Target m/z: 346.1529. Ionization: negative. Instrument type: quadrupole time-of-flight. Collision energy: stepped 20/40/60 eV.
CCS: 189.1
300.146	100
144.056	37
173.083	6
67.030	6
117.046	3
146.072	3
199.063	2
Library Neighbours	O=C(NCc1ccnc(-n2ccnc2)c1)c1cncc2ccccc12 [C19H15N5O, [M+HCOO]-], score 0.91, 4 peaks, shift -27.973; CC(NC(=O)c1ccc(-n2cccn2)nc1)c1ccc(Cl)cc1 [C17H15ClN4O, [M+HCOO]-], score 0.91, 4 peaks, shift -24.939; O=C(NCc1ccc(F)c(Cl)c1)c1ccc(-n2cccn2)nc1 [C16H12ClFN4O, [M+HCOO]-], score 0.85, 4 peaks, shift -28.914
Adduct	[M+HCOO]-
Formula	C15H19N5O2
Smiles	C1(CNC(=O)NCc2ccnc(-n3cccn3)c2)CCOC1
